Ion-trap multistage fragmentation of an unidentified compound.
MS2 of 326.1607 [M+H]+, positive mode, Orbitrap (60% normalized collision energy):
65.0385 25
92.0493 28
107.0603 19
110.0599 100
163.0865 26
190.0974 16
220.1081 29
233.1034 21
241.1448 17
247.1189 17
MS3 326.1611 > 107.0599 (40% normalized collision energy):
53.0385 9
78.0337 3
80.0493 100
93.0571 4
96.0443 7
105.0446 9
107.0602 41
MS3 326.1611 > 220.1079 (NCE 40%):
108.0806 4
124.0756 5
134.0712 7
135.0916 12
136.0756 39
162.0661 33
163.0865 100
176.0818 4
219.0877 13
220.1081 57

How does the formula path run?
C17H20N5O2+ -(C11H13N3O2)-> C6H7N2+
C17H20N5O2+ -(C6H6N2)-> C11H14N3O2+
formula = C17H19N5O2
smiles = CCc1cnc2c(c1NCc1ccccn1)c(=O)n(C)c(=O)n2C
